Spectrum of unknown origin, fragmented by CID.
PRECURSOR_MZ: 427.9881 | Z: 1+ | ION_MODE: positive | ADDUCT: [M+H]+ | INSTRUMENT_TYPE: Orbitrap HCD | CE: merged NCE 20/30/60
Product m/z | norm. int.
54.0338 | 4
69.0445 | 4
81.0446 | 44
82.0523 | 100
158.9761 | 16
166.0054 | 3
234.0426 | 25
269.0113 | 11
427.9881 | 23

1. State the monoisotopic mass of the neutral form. 426.9813
2. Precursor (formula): C18H14Cl4N3O+
3. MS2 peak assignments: 269.0113 C11H9Cl2N3O+, 234.0426 C11H9ClN3O+, 166.0054 C8H5ClNO+, 158.9761 C7H5Cl2+, 82.0523 C4H6N2+, 81.0446 C4H5N2+, 69.0445 C3H5N2+
4. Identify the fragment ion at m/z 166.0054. C8H5ClNO+
5. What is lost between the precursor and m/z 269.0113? C7H5Cl2
6. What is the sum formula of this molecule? C18H13Cl4N3O
7. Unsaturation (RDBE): 12
8. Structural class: Benzene and substituted derivatives / Halobenzenes
9. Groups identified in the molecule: benzene ring; imidazole; aryl chloride
10. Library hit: oxiconazole
11. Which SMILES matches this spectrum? Clc1ccc(CON=C(Cn2ccnc2)c2ccc(Cl)cc2Cl)c(Cl)c1
